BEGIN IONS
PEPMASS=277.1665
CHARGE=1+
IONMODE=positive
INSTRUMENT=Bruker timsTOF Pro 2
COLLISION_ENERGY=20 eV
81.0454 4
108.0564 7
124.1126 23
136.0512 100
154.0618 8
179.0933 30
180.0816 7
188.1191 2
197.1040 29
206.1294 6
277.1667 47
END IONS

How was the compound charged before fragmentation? [M+H]+. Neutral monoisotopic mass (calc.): 276.1586. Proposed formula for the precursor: C14H21N4O2+. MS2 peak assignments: 206.1294 C11H16N3O+, 197.1040 C8H13N4O2+, 179.0933 C8H11N4O+, 136.0512 C6H6N3O+, 124.1126 C8H14N+, 108.0564 C5H6N3+, 81.0454 C4H5N2+. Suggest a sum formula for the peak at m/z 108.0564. C5H6N3+. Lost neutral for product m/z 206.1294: C3H5NO. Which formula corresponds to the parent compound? C14H20N4O2. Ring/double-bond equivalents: 7. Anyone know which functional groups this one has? amide; aniline nitrogen; morpholine. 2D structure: C(=O)(c1cnc(NC)cn1)N1CCOC2(CCCC2)C1.
